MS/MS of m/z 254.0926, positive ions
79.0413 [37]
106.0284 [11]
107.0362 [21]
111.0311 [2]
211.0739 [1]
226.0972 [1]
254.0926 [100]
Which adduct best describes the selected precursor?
[M+H]+
Computed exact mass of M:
253.0851
Neutral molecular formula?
C14H11N3O2
Write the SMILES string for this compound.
COc1ccccc1-c1noc(-c2ccncc2)n1
What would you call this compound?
4-[3-(2-methoxyphenyl)-1,2,4-oxadiazol-5-yl]pyridine
Instrument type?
Orbitrap ID-X
Which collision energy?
20% (normalized)
